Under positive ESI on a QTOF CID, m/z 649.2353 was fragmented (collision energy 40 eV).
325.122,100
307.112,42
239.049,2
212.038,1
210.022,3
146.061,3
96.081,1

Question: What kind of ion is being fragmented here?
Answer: [2M+H]+
Question: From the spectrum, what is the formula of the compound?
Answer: C15H20N2O4S
Question: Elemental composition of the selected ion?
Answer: C30H41N4O8S2+
Question: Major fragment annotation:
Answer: 210.022 C9H8NO3S+; 146.061 C9H8NO+
Question: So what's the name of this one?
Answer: 7-{[(3S,4S)-3-(hydroxymethyl)-4-methylpyrrolidin-1-yl]sulfonyl}-1,2,3,4-tetrahydroisoquinolin-1-one
Question: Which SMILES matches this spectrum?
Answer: C1(C)CN(S(=O)(=O)c2ccc3c(c2)C(=O)NCC3)CC1CO
